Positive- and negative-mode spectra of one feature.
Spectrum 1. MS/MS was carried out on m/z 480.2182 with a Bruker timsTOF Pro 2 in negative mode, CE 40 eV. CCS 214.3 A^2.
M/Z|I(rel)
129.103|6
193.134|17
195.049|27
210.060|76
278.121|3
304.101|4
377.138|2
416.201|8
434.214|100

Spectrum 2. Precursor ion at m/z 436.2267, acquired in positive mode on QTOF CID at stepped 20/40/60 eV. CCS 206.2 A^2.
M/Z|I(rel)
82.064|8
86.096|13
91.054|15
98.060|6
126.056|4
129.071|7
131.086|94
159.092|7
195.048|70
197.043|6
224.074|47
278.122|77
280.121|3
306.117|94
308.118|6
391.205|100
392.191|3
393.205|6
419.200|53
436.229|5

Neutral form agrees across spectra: 435.2200 from 480.2182 as [M+HCOO]-, 435.2194 from 436.2267 as [M+H]+.
Q: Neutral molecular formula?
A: C22H33N3O4S
Q: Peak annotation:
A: from the [M+H]+ precursor, 391.205 C21H31N2O3S+, 306.117 C16H20NO3S+, 278.122 C15H20NO2S+, 195.048 C10H11O2S+, 131.086 C10H11+
Q: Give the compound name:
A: (2S)-3,3-dimethyl-2-{[1-(5,6,7,8-tetrahydronaphthalene-2-sulfonyl)piperidin-4-yl]formamido}butanamide
Q: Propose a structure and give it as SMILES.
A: CC(C)(C)C(NC(=O)C1CCN(S(=O)(=O)c2ccc3c(c2)CCCC3)CC1)C(N)=O
